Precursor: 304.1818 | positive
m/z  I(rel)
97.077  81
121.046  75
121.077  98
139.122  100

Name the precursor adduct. [M+H-CH3OH]+. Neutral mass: 335.2009. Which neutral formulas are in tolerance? C18H26FN3O2 (-0.5 ppm), C11H26FN9S (-2.5 ppm), C16H25F4N3 (+6.8 ppm); 19 CHNOPSFCl formulas within 10 ppm. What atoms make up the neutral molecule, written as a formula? C18H26FN3O2. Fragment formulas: 139.122 C8H15N2+, 121.046 C8H6F+, 97.077 C5H9N2+. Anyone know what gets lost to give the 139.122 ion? C9H8FNO. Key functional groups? amide; methoxy; tertiary amine; benzene ring; piperazine; aryl fluoride. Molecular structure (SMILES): COC(C)(C(=O)N1CC(N2CCN(C)CC2)C1)c1ccccc1F. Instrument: Bruker timsTOF Pro 2. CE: 40 eV. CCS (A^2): 166.2.
